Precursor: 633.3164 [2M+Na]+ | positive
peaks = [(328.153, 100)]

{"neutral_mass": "305.1627", "formula": "C17H23NO4", "rdbe": "7", "instrument": "Bruker timsTOF Pro 2", "collision_energy": "60 eV", "ccs": "244.3"}
